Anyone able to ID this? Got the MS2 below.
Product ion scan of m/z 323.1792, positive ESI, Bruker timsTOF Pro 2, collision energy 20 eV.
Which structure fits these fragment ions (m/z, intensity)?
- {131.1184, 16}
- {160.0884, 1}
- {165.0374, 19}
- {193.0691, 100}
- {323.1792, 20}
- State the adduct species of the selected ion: [M+H]+
- So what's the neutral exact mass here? 322.1715
- What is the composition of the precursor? C17H27N2O2S+
- Which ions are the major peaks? 193.0691 C11H13OS+; 165.0374 C9H9OS+; 131.1184 C6H15N2O+
- Formula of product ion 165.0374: C9H9OS+
- Neutral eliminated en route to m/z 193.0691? C6H14N2O
- Molecular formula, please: C17H26N2O2S
- What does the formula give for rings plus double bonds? 6
- Functional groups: amide, methoxy, secondary amine, thioether, benzene ring
- Resolved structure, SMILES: CNC(=O)C(C)(C)CNC1CCCSc2ccc(OC)cc21
